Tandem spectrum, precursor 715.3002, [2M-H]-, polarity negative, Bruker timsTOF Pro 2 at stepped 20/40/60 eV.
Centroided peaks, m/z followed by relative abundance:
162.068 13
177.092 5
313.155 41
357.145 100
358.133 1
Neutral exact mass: 358.1529
Empirical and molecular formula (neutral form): C19H22N2O5
Major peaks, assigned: 357.145 C19H21N2O5-; 313.155 C18H21N2O3-; 177.092 C11H13O2-
Which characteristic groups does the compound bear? carboxylic acid, amide, methoxy, benzene ring
Putative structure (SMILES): c12cc(OC)c(OC)cc1C(CC(=O)O)N(C(=O)c1cccn1C)CC2
